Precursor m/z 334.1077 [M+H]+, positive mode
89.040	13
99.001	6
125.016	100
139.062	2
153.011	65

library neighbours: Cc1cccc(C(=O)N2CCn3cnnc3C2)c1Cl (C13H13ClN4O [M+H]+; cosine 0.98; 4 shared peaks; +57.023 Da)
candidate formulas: C11H17FN5O4P (+0.6 ppm), C13H15N7O2S (-1.1 ppm), C10H24NO7PS (-2.1 ppm), C15H16ClN5O2 (+3.5 ppm), C14H20ClNO6 (+7.5 ppm); 73 CHNOPSFCl formulas within 10 ppm
formula: C15H16ClN5O2
diagnostic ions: 125.016 = chlorobenzyl
smiles: Cc1ccc(C(=O)N(C)Cc2nnc3n2CCNC3=O)cc1Cl
instrument: Bruker timsTOF Pro 2
collision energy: 60 eV
ccs: 182.2
